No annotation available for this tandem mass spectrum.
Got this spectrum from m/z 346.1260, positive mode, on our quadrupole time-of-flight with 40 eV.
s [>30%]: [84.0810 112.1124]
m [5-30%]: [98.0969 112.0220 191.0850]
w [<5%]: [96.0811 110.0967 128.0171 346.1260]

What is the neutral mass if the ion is [M+H]+? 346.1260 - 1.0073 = 345.1187 Da.
Taking C14H23N3O3S2 from the 70 candidates at 10 ppm (+1.9 ppm error, RDBE 5).
Top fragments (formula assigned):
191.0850 C7H15N2O2S+, loss of C7H9NOS
112.1124 C7H14N+, loss of C7H10N2O3S2
112.0220 C5H6NS+, loss of C9H18N2O3S
110.0967 C7H12N+, loss of C7H12N2O3S2
98.0969 C6H12N+, loss of C8H12N2O3S2
84.0810 C5H10N+, loss of C9H14N2O3S2
Fragment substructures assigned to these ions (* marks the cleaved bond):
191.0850 *S(=O)(=O)NCC1CCCN1CC
112.1124 *CC1CCCN1CC
112.0220 *NCc1ccc(*)s1
110.0967 *CC1CCCN1CC
ID: CCN1CCCC1CNS(=O)(=O)c1ccc(CNC(C)=O)s1  FORMULA: C14H23N3O3S2
